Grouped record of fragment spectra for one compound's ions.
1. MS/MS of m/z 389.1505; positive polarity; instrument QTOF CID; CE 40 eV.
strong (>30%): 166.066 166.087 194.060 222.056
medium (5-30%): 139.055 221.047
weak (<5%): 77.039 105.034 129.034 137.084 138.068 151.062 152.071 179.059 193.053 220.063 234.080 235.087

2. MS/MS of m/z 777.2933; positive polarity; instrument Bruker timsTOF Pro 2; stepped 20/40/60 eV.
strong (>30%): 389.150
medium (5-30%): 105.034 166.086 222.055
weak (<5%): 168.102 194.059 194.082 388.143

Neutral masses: 388.1432 from 389.1505 as [M+H]+, 388.1430 from 777.2933 as [2M+H]+.
Molecular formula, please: C23H20N2O4
Key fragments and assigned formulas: from the [2M+H]+ precursor, 389.150 C23H21N2O4+; 222.055 C14H8NO2+; 194.082 C10H12NO3+; 166.086 C9H12NO2+; 105.034 C7H5O+
Which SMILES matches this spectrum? COc1ccc(N(C)C(=O)c2ccc3noc(-c4ccccc4)c3c2)cc1OC
